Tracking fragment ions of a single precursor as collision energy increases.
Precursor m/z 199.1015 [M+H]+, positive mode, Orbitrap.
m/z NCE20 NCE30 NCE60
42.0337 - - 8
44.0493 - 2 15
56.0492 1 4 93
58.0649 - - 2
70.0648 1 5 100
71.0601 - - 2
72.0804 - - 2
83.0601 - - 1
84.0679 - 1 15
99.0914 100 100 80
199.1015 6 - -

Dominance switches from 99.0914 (C5H11N2+) to 70.0648 (C4H8N+) across the collision energy range.
- Major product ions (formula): 99.0914 C5H11N2+; 84.0679 C4H8N2+; 70.0648 C4H8N+; 56.0492 C3H6N+; 44.0493 C2H6N+
- Neutral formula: C8H14N4S
- Structural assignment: Cc1nnc(CN2CCNCC2)s1
- What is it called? 1-[(5-METHYL-1,3,4-THIADIAZOL-2-YL)METHYL]PIPERAZINE
